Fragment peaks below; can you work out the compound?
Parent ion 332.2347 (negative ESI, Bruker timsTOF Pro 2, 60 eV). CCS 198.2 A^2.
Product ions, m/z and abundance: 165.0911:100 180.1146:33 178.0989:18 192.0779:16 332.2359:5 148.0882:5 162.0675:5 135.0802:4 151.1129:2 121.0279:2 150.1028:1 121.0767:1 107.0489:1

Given [M-H]-, one obtains M = 332.2347 + 1.0073 = 333.2420 Da.
Formula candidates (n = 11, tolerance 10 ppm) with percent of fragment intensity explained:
C19H31N3O2 +1.0 ppm, 100%
C14H32ClN7 +3.6 ppm, 93%
C15H27N9 +9.1 ppm, 92%
Top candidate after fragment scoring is C19H31N3O2 at +1.0 ppm with RDBE 6.
Proposed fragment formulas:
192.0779 C9H10N3O2-, loss of C10H20
180.1146 C9H14N3O-, loss of C10H16O
178.0989 C9H12N3O-, loss of C10H18O
162.0675 C8H8N3O-, loss of C11H22O
148.0882 C8H10N3-, loss of C11H20O2
135.0802 C9H11O-, loss of C10H19N3O
Annotated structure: 2-(3,3-dimethylcyclohexyl)-N-[1-methyl-3-(oxan-3-yl)-1H-pyrazol-5-yl]acetamide (C19H31N3O2), Cn1nc(C2CCCOC2)cc1NC(=O)CC1CCCC(C)(C)C1
